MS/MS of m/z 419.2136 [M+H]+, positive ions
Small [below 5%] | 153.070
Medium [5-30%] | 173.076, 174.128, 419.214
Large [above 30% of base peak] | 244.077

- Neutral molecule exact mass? 418.2057
- Formulas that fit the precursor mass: C26H27FN2O2 (+1.6 ppm), C18H34N4O3S2 (-2.2 ppm), C15H35FN4O4S2 (-4.9 ppm); 57 CHNOPSFCl formulas within 5 ppm
- Molecular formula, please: C26H27FN2O2
- Can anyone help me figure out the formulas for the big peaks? 244.077 C14H11FNO2+; 174.128 C12H16N+; 173.076 C12H10F+
- What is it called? Aticaprant
- Top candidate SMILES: c1c(C)cc(C)cc1C1CCCN1Cc1ccc(Oc2ccc(C(N)=O)cc2F)cc1
- Instrument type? Orbitrap ID-X
- CE: NCE 20/30/60 merged
